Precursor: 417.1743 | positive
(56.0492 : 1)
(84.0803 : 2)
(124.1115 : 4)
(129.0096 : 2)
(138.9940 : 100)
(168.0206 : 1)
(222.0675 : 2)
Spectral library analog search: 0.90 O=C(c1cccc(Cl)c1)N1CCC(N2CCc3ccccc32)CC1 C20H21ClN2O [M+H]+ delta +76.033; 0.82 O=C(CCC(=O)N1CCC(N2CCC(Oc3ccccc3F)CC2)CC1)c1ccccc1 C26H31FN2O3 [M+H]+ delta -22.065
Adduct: [M+H]+
Formulas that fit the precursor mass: C23H26ClFN2O2 (+0.8 ppm), C13H29FN6O4S2 (-1.3 ppm), C9H22F6N10S (+3.9 ppm), C25H25N2O2P (+4.0 ppm); 76 CHNOPSFCl formulas within 5 ppm
Deduce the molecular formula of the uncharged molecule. C23H26ClFN2O2
Peak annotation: 124.1115 C8H14N+
Proposed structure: O=C(c1ccc(Cl)cc1)N1CCC(N2CCC(Oc3ccccc3F)CC2)CC1
Instrument: Orbitrap ID-X
Which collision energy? NCE 60
